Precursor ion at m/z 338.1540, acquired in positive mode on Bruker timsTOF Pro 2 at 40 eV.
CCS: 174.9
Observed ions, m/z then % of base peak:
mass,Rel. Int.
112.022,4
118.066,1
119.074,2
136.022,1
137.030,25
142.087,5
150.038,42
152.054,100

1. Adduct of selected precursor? [M+H]+
2. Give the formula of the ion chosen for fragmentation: C16H24N3O3S+
3. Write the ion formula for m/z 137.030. C7H7NS+
4. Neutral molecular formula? C16H23N3O3S
5. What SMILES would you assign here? COC(=O)N1CCCC(C(=O)NC(c2ncc(C)s2)C2CC2)C1
6. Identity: methyl 3-{[cyclopropyl(5-methyl-1,3-thiazol-2-yl)methyl]carbamoyl}piperidine-1-carboxylate
